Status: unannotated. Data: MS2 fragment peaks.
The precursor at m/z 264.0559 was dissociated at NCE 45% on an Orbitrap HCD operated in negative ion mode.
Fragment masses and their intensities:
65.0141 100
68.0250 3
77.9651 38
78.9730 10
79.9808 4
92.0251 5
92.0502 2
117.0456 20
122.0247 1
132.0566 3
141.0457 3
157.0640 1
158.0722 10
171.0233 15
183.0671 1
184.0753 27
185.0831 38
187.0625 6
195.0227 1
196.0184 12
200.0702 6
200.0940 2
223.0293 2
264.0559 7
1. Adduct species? [M-H]-
2. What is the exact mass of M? 265.0633
3. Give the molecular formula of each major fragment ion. 185.0831 C10H9N4-, 184.0753 C10H8N4-, 171.0233 C6H7N2O2S-, 78.9730 HNO2S-, 77.9651 NO2S-
4. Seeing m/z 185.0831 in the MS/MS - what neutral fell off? HNO2S
5. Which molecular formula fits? C10H11N5O2S
6. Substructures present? aniline nitrogen; sulfonamide; benzene ring; pyrimidine
7. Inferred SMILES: NS(=O)(=O)c1ccc(Nc2cc(N)ncn2)cc1
8. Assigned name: 4-[(6-AMINO-4-PYRIMIDINYL)AMINO]BENZENESULFONAMIDE
